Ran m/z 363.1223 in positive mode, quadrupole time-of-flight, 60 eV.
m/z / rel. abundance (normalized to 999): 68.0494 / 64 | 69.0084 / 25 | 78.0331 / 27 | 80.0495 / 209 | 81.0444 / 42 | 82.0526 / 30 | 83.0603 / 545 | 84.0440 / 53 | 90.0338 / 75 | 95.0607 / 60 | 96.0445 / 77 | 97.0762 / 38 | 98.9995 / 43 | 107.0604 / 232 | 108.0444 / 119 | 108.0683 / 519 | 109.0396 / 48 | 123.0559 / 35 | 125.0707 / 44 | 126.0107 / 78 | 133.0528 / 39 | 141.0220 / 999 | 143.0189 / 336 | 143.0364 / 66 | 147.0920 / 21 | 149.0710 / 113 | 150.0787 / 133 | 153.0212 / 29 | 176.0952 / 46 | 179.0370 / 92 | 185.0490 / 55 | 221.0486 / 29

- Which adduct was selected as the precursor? [M+H]+
- Empirical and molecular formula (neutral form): C17H19ClN4O3
- Which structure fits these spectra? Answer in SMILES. C(CCc1nc(C2CC2)no1)C(=O)Nc1ccc(NC(C)=O)c(Cl)c1
